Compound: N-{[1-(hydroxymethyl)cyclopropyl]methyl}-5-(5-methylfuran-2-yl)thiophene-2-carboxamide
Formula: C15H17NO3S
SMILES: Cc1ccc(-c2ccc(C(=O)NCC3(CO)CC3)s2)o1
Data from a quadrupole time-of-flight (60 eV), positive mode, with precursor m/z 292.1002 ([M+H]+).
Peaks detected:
191.016=3%
163.021=8%
135.026=6%
134.018=4%
131.086=6%
129.070=3%
119.049=100%
116.063=9%
115.054=5%
102.047=3%
91.054=26%
65.039=2%
